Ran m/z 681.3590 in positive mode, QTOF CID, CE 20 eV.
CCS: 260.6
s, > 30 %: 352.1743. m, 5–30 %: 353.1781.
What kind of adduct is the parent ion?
[2M+Na]+
Give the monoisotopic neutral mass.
329.1852
So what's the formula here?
C17H23N5O2
Fragment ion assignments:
352.1743 C17H23N5NaO2+
